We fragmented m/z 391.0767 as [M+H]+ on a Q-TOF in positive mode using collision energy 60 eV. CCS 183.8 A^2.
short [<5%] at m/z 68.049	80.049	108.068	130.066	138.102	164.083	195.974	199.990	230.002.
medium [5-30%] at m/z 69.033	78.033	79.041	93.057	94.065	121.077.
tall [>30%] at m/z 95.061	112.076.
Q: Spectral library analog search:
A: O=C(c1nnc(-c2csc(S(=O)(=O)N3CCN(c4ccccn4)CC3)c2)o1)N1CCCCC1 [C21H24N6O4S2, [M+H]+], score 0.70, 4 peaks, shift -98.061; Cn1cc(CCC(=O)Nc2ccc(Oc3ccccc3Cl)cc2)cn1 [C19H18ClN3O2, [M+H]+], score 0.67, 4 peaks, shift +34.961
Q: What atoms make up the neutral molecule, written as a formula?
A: C17H19BrN4O2
Q: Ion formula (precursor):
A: C17H20BrN4O2+
Q: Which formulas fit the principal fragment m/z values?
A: 121.077 C7H9N2+; 112.076 C6H10NO+; 95.061 C5H7N2+; 94.065 C6H8N+; 93.057 C6H7N+; 79.041 C5H5N+; 78.033 C5H4N+; 69.033 C4H5O+
Q: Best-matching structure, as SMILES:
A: O=C(NCCNc1ccncc1)C1CCOC1c1cncc(Br)c1
